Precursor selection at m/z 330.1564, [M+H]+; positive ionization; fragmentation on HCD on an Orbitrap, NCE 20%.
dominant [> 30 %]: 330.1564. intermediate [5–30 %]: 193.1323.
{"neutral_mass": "329.1488", "candidate_formulas": "C16H19N5O3 (+1.0 ppm), C11H22F3N5OS (-1.8 ppm), C16H27NO2S2 (+2.4 ppm); 19 CHNOPSFCl formulas within 5 ppm", "formula": "C16H19N5O3", "precursor_ion": "C16H20N5O3+", "smiles": "c12ccc(OCc3nc(N)nc(N4CCCCC4)n3)cc1OCO2"}
